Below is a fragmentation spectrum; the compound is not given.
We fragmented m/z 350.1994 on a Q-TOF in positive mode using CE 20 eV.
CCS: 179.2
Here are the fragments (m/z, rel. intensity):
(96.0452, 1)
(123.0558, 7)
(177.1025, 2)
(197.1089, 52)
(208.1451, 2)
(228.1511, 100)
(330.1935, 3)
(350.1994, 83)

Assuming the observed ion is [M+H]+, M is 350.1994 - 1.0073 = 349.1921 Da.
Mass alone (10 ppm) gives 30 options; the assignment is C17H24FN5O2, error +2.1 ppm, RDBE 8.
Which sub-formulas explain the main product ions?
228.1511 C11H19FN3O+, loss of C6H6N2O
197.1089 C10H14FN2O+, loss of C7H11N3O
123.0558 C6H7N2O+, loss of C11H18FN3O
Explained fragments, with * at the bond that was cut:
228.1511 *N(C)CC1CC(F)CN1Cc1cc(C)no1
197.1089 *CC1CC(F)CN1Cc1cc(C)no1
123.0558 *C(=O)Cc1cc(C)[nH]n1
Note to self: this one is Cc1cc(CN2CC(F)CC2CN(C)C(=O)Cc2cc(C)[nH]n2)on1, C17H24FN5O2.
